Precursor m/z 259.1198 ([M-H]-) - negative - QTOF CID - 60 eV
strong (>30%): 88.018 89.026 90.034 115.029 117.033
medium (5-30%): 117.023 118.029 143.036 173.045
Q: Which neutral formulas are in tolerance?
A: C13H16N4O2 (-1.0 ppm), C12H20O6 (+4.2 ppm), C10H17FN4O3 (-5.4 ppm), C11H21N2O3P (-7.3 ppm), C13H21FO2S (+9.4 ppm); 14 CHNOPSFCl formulas within 10 ppm
Q: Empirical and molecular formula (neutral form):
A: C13H16N4O2
Q: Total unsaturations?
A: 8
Q: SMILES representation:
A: CCC1(O)CCN(C(=O)c2ccc3[nH]nnc3c2)C1
